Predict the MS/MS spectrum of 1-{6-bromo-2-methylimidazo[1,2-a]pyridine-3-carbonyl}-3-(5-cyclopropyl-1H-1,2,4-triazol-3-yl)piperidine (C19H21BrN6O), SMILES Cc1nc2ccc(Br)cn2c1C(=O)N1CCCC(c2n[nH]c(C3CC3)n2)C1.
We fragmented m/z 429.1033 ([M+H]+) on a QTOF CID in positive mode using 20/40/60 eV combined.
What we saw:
s (above 30% of base peak): 219.1247 [C11H15N4O+]	236.9666 [C9H6BrN2O+]	429.1043 [C19H22BrN6O+]
m (5-30%): 130.0529 [C8H6N2+]	155.9448	167.9451	174.1030 [C10H12N3+]	176.1192 [C10H14N3+]	202.0985 [C11H12N3O+]	208.9716 [C8H6BrN2+]	210.9871 [C8H8BrN2+]
w (below 5%): 122.0717 [C6H8N3+]	148.0877 [C8H10N3+]	162.1028 [C9H12N3+]
Collision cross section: 189.5
